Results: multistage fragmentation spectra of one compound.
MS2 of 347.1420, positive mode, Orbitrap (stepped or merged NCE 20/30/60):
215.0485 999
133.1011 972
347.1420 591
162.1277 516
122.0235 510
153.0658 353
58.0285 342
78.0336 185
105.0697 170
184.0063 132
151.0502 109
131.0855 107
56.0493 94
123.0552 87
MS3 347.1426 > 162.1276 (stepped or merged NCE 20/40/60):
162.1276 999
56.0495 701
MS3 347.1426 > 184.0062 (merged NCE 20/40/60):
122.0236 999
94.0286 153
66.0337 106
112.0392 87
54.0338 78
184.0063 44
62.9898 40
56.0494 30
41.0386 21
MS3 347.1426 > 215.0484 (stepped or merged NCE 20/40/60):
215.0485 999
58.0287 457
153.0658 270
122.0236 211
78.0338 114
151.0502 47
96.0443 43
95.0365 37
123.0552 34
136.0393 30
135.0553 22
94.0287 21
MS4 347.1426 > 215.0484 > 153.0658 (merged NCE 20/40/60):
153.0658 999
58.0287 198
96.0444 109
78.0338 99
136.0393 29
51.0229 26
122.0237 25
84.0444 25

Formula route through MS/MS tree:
C18H23N2O3S+ -(C7H7NO3S)-> C11H16N+
C18H23N2O3S+ -(C11H17N)-> C7H6NO3S+
C18H23N2O3S+ -(C10H12)-> C8H11N2O3S+ -(CH2OS)-> C7H9N2O2+
ADDUCT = [M+H]+
FORMULA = C18H22N2O3S
SMILES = Cc1ccc(C)cc1C(C)N(C)C(=O)c1ccc(S(C)(=O)=O)nc1
